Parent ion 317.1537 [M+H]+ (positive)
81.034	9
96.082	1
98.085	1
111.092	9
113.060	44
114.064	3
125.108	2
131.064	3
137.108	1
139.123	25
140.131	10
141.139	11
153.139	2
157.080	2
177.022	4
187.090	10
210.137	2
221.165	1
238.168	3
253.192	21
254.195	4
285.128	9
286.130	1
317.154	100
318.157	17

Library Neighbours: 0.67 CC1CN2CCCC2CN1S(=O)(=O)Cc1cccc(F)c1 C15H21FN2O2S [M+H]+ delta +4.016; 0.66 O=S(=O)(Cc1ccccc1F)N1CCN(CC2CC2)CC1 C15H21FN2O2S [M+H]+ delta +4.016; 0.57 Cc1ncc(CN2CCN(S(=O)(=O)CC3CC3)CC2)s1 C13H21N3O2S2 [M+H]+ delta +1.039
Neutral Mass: 316.1457
Candidate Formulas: C14H24N2O4S (+2.4 ppm), C16H26Cl2N2 (-2.8 ppm), C10H24N2O9 (-5.6 ppm), C13H27Cl2FN2O (-6.4 ppm), C20H19F3 (+8.0 ppm); 44 CHNOPSFCl formulas within 10 ppm
Formula: C14H24N2O4S
Fragments: 285.128 C13H21N2O3S+; 187.090 C8H15N2OS+; 177.022 C6H9O4S+; 141.139 C8H17N2+; 139.123 C8H15N2+; 113.060 C6H9O2+; 111.092 C6H11N2+; 81.034 C5H5O+
Rdbe: 4
Smiles: COC(=O)C1(CS(=O)(=O)N2CCN(C3CC3)CC2C)CC1
Instrument: Bruker timsTOF Pro 2
Collision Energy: 20 eV
Ccs: 170.4
